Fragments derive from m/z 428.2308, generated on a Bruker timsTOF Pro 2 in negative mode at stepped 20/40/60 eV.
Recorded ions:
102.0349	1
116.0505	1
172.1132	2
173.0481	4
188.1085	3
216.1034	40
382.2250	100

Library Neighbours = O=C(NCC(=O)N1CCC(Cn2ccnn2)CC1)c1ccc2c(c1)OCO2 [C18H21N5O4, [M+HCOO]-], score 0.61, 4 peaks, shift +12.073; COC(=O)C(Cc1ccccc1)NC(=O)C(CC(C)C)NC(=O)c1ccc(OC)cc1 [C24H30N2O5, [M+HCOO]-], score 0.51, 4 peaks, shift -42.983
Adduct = [M+HCOO]-
Candidate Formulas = C21H29N5O2 (+1.2 ppm), C17H34FNO7 (+1.7 ppm), C18H33ClF3N3 (+2.8 ppm), C18H35F2NO3S (+5.3 ppm), C17H35ClFN3O3 (-6.5 ppm); 34 CHNOPSFCl formulas within 10 ppm
Formula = C21H29N5O2
Fragments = 382.2250 C21H28N5O2-, 216.1034 C13H14NO2-
Neutral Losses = CH2O2 (formic acid from the adduct) to 382.2250
Groups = amide; benzene ring; piperidine
Smiles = C(C)(C)CC(=O)NC(C(=O)N1CCC(Cn2ccnn2)CC1)c1ccccc1
